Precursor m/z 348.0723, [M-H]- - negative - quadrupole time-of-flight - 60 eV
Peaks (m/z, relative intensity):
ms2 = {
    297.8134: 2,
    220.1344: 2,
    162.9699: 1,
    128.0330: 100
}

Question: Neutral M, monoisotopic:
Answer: 349.0793
Question: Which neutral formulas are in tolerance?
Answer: C17H14ClF2N3O (+0.7 ppm), C10H24NO6PS2 (+3.8 ppm), C12H14ClF6N3 (+4.4 ppm), C10H25ClN3O2PS2 (-5.3 ppm), C12H11N7O6 (+7.1 ppm); 98 CHNOPSFCl formulas within 10 ppm
Question: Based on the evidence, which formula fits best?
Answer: C17H14ClF2N3O
Question: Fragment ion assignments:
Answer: 128.0330 C6H4F2N-
Question: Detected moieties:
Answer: amide; benzene ring; pyridine; indole; aryl chloride
Question: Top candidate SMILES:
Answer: O=C(NCCc1c[nH]c2cc(Cl)ccc12)C(F)(F)c1cccnc1
